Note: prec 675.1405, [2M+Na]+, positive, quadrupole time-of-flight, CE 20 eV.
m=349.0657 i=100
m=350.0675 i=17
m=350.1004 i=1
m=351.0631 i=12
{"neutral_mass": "326.0759", "formula": "C14H18N2O3S2", "precursor_ion": "C28H36N4NaO6S4+"}
